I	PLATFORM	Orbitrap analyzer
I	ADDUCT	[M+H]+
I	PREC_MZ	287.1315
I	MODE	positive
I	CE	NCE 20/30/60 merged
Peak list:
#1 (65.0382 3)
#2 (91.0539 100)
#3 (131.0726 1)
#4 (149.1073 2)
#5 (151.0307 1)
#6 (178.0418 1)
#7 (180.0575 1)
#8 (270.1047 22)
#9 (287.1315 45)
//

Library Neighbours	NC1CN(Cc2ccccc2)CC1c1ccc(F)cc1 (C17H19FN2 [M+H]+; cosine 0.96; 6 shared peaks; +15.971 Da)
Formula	C17H19ClN2
Fragments	270.1047 C17H17ClN+, 91.0539 C7H7+
Smiles	NC1CN(Cc2ccccc2)CC1c1ccc(Cl)cc1
